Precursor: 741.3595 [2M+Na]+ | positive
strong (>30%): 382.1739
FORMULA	C19H25N3O4
INSTRUMENT	Bruker timsTOF Pro 2
COLLISION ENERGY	40 eV
CCS	261.5
